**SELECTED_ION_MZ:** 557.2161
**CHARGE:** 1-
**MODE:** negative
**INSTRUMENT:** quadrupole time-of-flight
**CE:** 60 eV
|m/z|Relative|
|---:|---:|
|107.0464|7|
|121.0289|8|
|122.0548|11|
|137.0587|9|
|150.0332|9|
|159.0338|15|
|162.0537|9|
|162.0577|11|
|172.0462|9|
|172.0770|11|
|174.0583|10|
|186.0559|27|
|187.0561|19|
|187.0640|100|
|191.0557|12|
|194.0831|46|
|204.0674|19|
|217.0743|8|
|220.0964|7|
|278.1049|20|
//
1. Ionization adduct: [2M-H]-
2. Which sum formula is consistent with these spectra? C14H17NO5
3. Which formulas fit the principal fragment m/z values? 278.1049 C14H16NO5-, 204.0674 C11H10NO3-, 194.0831 C10H12NO3-, 187.0640 C11H9NO2-, 186.0559 C11H8NO2-
4. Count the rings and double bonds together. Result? 7
5. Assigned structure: COc1ccc(C(=O)N(CC(=O)O)C2CC2)c(OC)c1
